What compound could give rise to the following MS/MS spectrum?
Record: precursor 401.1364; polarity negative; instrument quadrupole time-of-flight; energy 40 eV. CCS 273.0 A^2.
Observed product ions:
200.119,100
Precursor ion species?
[M+Cl]-
Molecule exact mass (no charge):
366.1667
Precursor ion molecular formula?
C18H21ClF3N4O-
What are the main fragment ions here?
200.119 C12H14N3-
Interpret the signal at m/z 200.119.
C12H14N3-
Single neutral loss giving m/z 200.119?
C6H7ClF3NO
Best-fit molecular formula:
C18H21F3N4O
Rings/DBs:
9
Substructure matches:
urea; benzene ring; piperidine; imidazole; trifluoromethyl
Any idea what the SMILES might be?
O=C(NC1CC(C(F)(F)F)C1)N1CCCCC1c1nc2ccccc2[nH]1
